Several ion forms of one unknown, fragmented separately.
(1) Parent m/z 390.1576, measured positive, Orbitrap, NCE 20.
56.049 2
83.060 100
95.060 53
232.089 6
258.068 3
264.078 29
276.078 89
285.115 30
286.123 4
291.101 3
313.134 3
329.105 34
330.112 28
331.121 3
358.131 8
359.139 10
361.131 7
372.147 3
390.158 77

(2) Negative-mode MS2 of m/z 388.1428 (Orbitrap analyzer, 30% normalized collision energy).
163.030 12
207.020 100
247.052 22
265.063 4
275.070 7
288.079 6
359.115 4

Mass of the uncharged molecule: 389.1503 from 390.1576 as [M+H]+, 389.1501 from 388.1428 as [M-H]-.
formula: C18H20FN5O4
fragments: from the [M+H]+ precursor, 329.105 C16H14FN4O3+, 285.115 C15H14FN4O+, 276.078 C13H11FN3O3+, 95.060 C5H7N2+, 83.060 C4H7N2+
smiles: CON=C1CN(c2nc3c(cc2F)c(=O)c(C(=O)O)cn3C2CC2)CC1CN
name: Gemifloxacin
